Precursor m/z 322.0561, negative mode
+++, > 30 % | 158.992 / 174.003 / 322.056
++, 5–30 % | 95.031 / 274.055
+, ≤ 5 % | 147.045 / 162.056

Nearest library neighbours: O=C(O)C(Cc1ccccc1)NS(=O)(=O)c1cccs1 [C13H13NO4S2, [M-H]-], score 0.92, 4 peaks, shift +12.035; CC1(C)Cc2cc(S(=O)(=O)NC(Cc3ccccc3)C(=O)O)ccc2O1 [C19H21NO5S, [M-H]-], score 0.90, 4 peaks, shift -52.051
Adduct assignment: [M-H]-
Possible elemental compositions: C15H14FNO4S (+1.9 ppm), C15H17NO3S2 (-5.0 ppm), C7H19ClFN5O2S2 (-5.9 ppm), C8H19FNO7PS (+9.3 ppm), C8H15F2NO10 (-9.4 ppm); 76 CHNOPSFCl formulas within 10 ppm
Empirical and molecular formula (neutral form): C15H14FNO4S
Q: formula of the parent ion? C15H13FNO4S-
Structure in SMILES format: O=C(O)C(Cc1ccccc1)NS(=O)(=O)c1ccccc1F
Instrument: Bruker timsTOF Pro 2
CE: 20 eV
Collision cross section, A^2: 169.1
